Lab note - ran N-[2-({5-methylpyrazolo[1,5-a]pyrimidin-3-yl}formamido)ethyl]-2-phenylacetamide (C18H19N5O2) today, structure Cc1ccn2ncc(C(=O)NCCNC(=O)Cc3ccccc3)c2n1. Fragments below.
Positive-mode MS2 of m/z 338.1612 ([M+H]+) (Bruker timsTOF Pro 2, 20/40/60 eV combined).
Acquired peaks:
# MZ | intensity
160.0512 | 999
132.0562 | 77
338.1620 | 74
105.0451 | 67
203.0945 | 49
162.0921 | 32
202.1095 | 27
220.1200 | 25
Ion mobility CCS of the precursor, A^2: 184.6
